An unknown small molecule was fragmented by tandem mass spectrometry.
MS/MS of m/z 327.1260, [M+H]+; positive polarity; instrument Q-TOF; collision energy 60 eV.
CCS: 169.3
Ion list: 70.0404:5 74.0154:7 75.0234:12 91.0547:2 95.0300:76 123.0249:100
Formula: C17H15FN4O2
Groups: amide, benzene ring, aryl fluoride
Smiles: O=C(Nc1cccc(OCCn2cncn2)c1)c1ccccc1F
